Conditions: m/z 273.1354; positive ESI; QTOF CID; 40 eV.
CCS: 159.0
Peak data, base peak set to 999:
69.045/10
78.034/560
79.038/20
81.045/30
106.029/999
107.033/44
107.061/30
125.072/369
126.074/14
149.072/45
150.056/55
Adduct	[M+H]+
Formula	C14H16N4O2
Smiles	O=C(c1cccnc1)N1CCOC(Cn2cccn2)C1
